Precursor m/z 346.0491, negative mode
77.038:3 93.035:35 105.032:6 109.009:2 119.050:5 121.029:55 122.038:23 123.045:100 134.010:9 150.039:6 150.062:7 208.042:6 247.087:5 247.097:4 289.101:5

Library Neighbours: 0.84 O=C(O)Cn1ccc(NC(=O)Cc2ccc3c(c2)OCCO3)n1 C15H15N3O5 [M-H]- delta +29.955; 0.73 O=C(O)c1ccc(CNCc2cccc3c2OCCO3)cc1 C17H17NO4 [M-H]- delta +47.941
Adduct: [M-H]-
Candidate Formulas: C17H14ClNO5 (+0.9 ppm), C12H17ClF3NO3S (-1.7 ppm), C11H14F5N3S2 (+4.2 ppm), C15H11ClFN5O2 (-6.2 ppm); 105 CHNOPSFCl formulas within 10 ppm
Formula: C17H14ClNO5
Precursor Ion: C17H13ClNO5-
Fragments: 123.045 C7H7O2-, 121.029 C7H5O2-, 119.050 C8H7O-, 105.032 C7H5O-, 93.035 C6H5O-
Name: 3-chloro-5-[2-(2,3-dihydro-1,4-benzodioxin-6-yl)acetamido]benzoic acid
Smiles: O=C(Cc1ccc2c(c1)OCCO2)Nc1cc(Cl)cc(C(=O)O)c1
Instrument: Bruker timsTOF Pro 2
Collision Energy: 60 eV
Ccs: 171.8
